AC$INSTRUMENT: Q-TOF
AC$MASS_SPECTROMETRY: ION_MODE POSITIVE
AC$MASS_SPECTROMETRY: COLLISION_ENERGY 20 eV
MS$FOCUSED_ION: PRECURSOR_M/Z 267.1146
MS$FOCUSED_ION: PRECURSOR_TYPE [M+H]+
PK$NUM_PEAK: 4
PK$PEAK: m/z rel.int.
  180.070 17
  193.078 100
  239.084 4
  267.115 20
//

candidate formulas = C13H15FN2O3 (+2.5 ppm), C10H20Cl2N4 (+3.1 ppm), C11H17F3N2S (+3.3 ppm), C16H14N2O2 (+6.7 ppm), C13H15F5 (-7.8 ppm); 21 CHNOPSFCl formulas within 10 ppm
formula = C13H15FN2O3
fragments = 239.084 C11H12FN2O3+, 193.078 C10H10FN2O+, 180.070 C9H9FN2O+
rdbe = 7
groups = ester; lactam; aniline nitrogen; benzene ring; aryl fluoride
smiles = N(CC(=O)OCC)c1cc2c(cc1F)NC(=O)CC2
